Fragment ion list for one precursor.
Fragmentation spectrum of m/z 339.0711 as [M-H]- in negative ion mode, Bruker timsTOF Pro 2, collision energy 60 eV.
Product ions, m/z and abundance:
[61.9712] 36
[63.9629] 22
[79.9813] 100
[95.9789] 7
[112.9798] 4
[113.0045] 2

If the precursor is [M-H]-, then M = 339.0711 + 1.0073 = 340.0784 Da.
The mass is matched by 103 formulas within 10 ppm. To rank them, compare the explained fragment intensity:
C9H17FN6O3S2 -1.1 ppm, 100%
C12H22ClN2O3PS +1.9 ppm, 100%
C12H16N6O2S2 +2.2 ppm, 100%
C11H18ClFN4O3S +3.4 ppm, 100%
Tied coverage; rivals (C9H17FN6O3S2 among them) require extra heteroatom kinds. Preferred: C12H16N6O2S2, +2.2 ppm, RDBE 8.
Peak-by-peak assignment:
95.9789 C3N2S-, loss of C9H15N4O2S
79.9813 H2NO2S-, loss of C12H13N5S
63.9629 O2S-, loss of C12H15N6S
61.9712 NOS-, loss of C12H15N5OS
Portions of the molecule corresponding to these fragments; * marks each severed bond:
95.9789 *Nc1ncc(*)s1
79.9813 *S(N)(=O)=O
Taken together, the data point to NS(=O)(=O)c1cnc(NC2CCN(c3ncccn3)CC2)s1 (C12H16N6O2S2).
